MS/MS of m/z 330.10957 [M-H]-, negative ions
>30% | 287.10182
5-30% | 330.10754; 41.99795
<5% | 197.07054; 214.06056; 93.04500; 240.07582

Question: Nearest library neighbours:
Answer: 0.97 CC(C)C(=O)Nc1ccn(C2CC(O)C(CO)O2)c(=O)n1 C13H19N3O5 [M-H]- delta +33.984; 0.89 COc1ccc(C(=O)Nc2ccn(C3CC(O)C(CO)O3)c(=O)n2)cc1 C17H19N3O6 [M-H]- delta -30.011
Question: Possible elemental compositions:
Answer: C16H17N3O5 (+0.1 ppm), C10H23Cl2N5O3 (-2.9 ppm), C17H18FN3OS (+4.2 ppm), C12H24F2NO3PS (-4.3 ppm); 28 CHNOPSFCl formulas within 5 ppm
Question: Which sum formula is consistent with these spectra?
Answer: C16H17N3O5
Question: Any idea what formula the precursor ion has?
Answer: C16H16N3O5-
Question: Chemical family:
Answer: Nucleosides, nucleotides, and analogues > Pyrimidine nucleosides > Pyrimidine 2-deoxyribonucleosides
Question: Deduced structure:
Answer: c1(NC(=O)c2ccccc2)ccn(C2CC(O)C(CO)O2)c(=O)n1
Question: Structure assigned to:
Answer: N4-Benzoyl-2'-deoxycytidine
Question: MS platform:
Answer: Orbitrap ID-X
Question: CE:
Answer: NCE 20%
